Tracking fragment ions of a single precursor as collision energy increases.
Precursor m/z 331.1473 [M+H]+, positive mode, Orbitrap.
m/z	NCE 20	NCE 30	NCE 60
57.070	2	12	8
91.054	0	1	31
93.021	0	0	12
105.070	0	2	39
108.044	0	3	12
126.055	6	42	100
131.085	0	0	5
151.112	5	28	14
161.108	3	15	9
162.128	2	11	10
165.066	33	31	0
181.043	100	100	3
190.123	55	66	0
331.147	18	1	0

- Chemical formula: C18H22N2O2S
- Assigned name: Pyributicarb
- Identify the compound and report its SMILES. COc1cccc(N(C)C(=S)Oc2cccc(C(C)(C)C)c2)n1
